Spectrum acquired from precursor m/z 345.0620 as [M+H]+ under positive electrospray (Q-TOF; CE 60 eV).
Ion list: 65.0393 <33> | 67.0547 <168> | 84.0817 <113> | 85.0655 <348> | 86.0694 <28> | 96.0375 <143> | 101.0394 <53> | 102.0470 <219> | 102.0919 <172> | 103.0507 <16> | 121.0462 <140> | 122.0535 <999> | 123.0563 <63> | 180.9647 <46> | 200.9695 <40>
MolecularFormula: C14H18BrFN2O2
Candidate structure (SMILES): c1(CCNC(=O)NC2CCCOC2)cc(Br)ccc1F
